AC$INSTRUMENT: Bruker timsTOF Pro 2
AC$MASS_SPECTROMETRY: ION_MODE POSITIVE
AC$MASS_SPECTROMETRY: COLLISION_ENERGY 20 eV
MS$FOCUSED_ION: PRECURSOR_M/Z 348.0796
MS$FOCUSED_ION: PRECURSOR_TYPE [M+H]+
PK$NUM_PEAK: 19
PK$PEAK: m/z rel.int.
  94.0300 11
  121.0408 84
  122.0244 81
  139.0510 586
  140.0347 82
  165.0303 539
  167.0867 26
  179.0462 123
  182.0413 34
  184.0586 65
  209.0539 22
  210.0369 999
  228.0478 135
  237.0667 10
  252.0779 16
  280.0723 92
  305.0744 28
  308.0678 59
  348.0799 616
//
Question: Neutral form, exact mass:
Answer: 347.0718
Question: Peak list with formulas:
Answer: 308.0678 C16H10N3O4+; 210.0369 C10H6F2NO2+; 184.0586 C9H8F2NO+
Question: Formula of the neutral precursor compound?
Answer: C16H11F2N3O4
Question: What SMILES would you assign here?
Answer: O=C(Nc1cc(-c2ccc(OC(F)F)cc2)no1)c1cc[nH]c(=O)c1
Question: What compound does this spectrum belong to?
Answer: N-{3-[4-(difluoromethoxy)phenyl]-1,2-oxazol-5-yl}-2-oxo-1,2-dihydropyridine-4-carboxamide
